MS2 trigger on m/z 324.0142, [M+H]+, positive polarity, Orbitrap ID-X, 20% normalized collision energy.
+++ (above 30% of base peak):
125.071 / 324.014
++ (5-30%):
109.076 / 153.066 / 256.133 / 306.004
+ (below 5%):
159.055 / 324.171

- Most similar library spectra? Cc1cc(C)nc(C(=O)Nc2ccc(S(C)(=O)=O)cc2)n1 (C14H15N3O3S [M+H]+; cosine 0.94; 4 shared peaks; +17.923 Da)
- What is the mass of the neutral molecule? 323.0070
- What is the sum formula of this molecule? C13H11BrFN3O
- What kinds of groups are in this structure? amide, benzene ring, pyrimidine, aryl fluoride, aryl bromide
- Structure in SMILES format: Cc1cc(C)nc(C(=O)Nc2ccc(Br)cc2F)n1
